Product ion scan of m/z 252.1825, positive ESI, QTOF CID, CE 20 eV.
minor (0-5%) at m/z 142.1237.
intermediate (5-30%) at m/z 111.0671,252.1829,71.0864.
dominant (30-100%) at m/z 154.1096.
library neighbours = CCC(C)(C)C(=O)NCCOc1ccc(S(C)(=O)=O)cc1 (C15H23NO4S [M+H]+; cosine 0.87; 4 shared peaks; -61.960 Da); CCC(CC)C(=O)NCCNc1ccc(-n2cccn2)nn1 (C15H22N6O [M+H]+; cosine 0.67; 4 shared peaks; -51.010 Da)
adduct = [M+H]+
candidate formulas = C9H22FN5O2 (-2.1 ppm), C12H21N5O (+2.4 ppm), C10H26N3O2P (-4.1 ppm), C11H26ClN3O (-4.8 ppm), C11H25NO5 (+7.8 ppm)
formula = C12H21N5O
smiles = CCC(C)(C)C(=O)NC(C)c1nnnn1C1CC1
